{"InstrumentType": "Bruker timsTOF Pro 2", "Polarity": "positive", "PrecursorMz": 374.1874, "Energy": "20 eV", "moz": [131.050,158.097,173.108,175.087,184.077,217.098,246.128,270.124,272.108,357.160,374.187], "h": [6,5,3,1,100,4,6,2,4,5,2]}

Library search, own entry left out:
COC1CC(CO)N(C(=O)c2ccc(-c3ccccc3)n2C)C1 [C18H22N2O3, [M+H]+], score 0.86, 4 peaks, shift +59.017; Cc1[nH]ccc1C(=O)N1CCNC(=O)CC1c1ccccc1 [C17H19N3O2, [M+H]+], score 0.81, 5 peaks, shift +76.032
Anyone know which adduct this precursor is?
[M+H]+
Elemental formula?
C23H23N3O2
Precursor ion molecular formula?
C23H24N3O2+
Interpreted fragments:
357.160 C23H21N2O2+; 217.098 C12H13N2O2+; 184.077 C12H10NO+; 158.097 C11H12N+; 131.050 C9H7O+
Which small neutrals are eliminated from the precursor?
H3N (ammonia) to 357.160
Candidate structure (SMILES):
Cn1c(C(=O)N2CCNC(=O)CC2c2ccccc2)ccc1-c1ccccc1
